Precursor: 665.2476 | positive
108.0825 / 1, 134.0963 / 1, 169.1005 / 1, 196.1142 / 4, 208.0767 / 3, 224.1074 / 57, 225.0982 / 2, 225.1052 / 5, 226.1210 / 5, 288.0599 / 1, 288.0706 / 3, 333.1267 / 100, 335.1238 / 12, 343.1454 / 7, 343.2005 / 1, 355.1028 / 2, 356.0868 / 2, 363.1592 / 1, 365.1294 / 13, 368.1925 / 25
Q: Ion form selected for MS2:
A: [2M+H]+
Q: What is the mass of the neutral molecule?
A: 332.1195
Q: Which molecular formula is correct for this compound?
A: C17H20N2O3S
Q: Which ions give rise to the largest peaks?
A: 333.1267 C17H21N2O3S+; 288.0706 C15H14NO3S+; 224.1074 C15H14NO+
Q: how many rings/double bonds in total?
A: 9
Q: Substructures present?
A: amide; sulfonamide; benzene ring
Q: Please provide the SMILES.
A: CCNS(=O)(=O)c1ccc(CC(=O)Nc2ccccc2C)cc1
Q: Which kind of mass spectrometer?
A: Bruker timsTOF Pro 2
Q: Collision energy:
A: 20/40/60 eV combined
Q: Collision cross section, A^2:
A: 252.5
